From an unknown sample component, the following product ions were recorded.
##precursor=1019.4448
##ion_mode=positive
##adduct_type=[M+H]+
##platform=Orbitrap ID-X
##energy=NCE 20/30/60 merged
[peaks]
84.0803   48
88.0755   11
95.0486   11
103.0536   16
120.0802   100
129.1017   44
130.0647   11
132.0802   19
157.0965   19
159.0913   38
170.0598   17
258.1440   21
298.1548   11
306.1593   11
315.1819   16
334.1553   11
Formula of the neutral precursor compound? C49H66N10O10S2. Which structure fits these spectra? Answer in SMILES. O=C1NC(CCCCN)C(=O)NC(C(C)O)C(=O)NC(C(=O)NC(CO)C(C)O)CSSCC(NC(=O)C(N)Cc2ccccc2)C(=O)NC(Cc2ccccc2)C(=O)NC1Cc1c[nH]c2ccccc12. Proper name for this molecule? Octreotide.
